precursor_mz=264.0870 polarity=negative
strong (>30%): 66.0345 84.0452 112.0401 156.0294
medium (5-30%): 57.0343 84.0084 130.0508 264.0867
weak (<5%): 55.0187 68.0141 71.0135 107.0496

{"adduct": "[M-H]-", "formula": "C13H15NO5", "class": "Organic acids and derivatives > Carboxylic acids and derivatives", "smiles": "O=C(O)C1CC(O)CN1C(=O)OCc1ccccc1", "instrument": "Orbitrap ID-X, MSn scans merged into one pseudo-MS2", "collision_energy": "NCE 20/30/40/60 merged"}
